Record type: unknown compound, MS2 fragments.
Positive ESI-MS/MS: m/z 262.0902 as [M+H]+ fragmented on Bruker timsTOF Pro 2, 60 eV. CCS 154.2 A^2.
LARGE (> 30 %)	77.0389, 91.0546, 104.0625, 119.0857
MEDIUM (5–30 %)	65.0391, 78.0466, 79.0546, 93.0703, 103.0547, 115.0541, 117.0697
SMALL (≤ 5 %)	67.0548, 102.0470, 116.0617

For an [M+H]+ ion, the uncharged species has mass 262.0902 - 1.0073 = 261.0829 Da.
formula_candidates=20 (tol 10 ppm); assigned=C14H15NO2S; error=+2.2 ppm; rdbe=8
Explained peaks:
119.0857 C9H11+, loss of C5H5NO2S
117.0697 C9H9+, loss of C5H7NO2S
104.0625 C8H8+, loss of C6H8NO2S
103.0547 C8H7+, loss of C6H9NO2S
93.0703 C7H9+, loss of C7H7NO2S
91.0546 C7H7+, loss of C7H9NO2S; benzyl/tropylium
77.0389 C6H5+, loss of C8H11NO2S; phenyl
Fragment-to-structure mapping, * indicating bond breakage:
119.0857 *Cc1cc(C)cc(C)c1
117.0697 *Cc1cc(C)cc(C)c1
104.0625 *c1cc(C)cc(C)c1
103.0547 *c1cc(C)cc(C)c1
Confirmed: Cc1cc(C)cc(CS(=O)(=O)c2ccccn2)c1 (C14H15NO2S).
